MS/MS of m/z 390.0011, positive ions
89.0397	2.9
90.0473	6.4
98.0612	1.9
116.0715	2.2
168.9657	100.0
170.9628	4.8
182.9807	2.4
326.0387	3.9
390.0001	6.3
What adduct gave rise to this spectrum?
[M+H]+
Mass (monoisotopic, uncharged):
388.9933
Molecular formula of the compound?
C14H16BrNO5S
Which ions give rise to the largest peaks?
168.9657 C7H6Br+, 90.0473 C7H6+
How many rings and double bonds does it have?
7
Structural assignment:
O=C(O)C1CCN(C(=O)CS(=O)(=O)Cc2ccc(Br)cc2)C1
Which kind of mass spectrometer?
Bruker timsTOF Pro 2
Collision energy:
20/40/60 eV combined
Collision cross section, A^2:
171.1
